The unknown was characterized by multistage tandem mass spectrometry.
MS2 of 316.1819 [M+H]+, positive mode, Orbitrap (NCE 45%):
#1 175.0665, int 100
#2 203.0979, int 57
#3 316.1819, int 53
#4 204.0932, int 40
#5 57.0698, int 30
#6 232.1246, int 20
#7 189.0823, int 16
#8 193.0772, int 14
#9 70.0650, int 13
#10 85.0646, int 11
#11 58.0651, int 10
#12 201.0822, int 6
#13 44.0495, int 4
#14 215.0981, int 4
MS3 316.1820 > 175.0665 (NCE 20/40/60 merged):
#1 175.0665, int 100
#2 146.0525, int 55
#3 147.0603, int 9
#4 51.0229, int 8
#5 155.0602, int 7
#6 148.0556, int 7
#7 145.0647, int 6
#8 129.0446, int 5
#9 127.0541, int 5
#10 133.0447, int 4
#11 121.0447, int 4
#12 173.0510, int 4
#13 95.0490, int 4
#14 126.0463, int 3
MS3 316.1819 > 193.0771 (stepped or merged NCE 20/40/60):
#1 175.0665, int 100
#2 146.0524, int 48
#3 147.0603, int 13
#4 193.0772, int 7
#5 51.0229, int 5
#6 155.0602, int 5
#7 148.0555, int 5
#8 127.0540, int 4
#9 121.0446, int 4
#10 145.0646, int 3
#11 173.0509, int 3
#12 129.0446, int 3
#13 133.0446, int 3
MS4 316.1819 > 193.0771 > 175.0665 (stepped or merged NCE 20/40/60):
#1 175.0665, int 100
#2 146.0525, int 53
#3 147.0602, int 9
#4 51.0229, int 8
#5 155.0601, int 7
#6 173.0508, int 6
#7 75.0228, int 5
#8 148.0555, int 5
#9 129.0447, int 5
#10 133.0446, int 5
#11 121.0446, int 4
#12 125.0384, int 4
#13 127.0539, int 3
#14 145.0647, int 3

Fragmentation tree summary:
C18H23FN3O+ -(C8H15NO)-> C10H8FN2+
Formula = C18H22FN3O
Name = 1-[2-(4-FLUOROPHENYL)-4H,5H,6H,7H,8H-PYRAZOLO[1,5-A][1,4]DIAZEPIN-5-YL]PENTAN-1-ONE
Smiles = CCCCC(=O)N1CCCn2nc(-c3ccc(F)cc3)cc2C1
